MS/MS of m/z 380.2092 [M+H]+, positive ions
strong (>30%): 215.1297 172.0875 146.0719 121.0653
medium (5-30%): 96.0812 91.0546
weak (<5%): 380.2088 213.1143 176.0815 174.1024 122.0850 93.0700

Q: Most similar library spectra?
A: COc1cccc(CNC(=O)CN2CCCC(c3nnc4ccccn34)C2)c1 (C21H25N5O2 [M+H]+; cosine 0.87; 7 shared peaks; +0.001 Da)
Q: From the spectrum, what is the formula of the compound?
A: C21H25N5O2
Q: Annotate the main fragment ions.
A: 215.1297 C12H15N4+, 172.0875 C10H10N3+, 146.0719 C8H8N3+
Q: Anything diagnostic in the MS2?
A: 91.0546 = benzyl/tropylium
Q: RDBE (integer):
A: 12
Q: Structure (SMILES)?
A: COc1ccccc1CNC(=O)CN1CCCC(c2nnc3ccccn23)C1
Q: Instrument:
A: Bruker timsTOF Pro 2
Q: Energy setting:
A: 40 eV
Q: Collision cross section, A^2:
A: 196.2
